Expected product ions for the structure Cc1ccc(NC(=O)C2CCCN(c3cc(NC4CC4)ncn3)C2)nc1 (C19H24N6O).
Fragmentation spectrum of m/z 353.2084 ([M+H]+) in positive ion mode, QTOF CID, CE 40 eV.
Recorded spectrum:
Strong [> 30 %]: 245.1402 [C13H17N4O+] 217.1452 [C12H17N4+]
Medium [5–30 %]: 227.1301 [C13H15N4+] 189.1139 [C10H13N4+] 177.1130 175.0871 [C10H11N2O+] 163.0983 [C8H11N4+] 152.0825 138.1032 109.0765 [C6H9N2+]
Weak [≤ 5 %]: 335.1980 [C19H23N6+] 203.1186 [C12H15N2O+] 185.1090 [C12H13N2+] 121.0774 [C7H9N2+] 108.0451 [C6H6NO+] 107.0618 [C6H7N2+] 94.0659 [C6H8N+]
